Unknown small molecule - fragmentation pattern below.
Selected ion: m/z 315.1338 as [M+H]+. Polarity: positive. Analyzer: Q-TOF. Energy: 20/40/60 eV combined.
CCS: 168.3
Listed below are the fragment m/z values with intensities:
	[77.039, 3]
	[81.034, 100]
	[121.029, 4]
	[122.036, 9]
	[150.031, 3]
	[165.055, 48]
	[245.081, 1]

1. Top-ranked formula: C17H18N2O4
2. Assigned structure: COc1cccc(C(=O)N(CCC#N)Cc2ccco2)c1OC
